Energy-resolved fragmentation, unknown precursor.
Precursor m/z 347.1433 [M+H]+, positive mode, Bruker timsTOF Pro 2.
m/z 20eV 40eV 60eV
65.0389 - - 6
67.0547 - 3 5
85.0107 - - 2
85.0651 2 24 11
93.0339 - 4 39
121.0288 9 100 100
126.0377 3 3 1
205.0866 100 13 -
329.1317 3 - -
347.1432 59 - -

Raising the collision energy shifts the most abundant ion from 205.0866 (C12H13O3+) to 121.0288 (C7H5O2+).
Molecular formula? C18H22N2O3S. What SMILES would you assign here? Cc1nc(CCNC(=O)c2ccc(OCC3CCCO3)cc2)cs1.
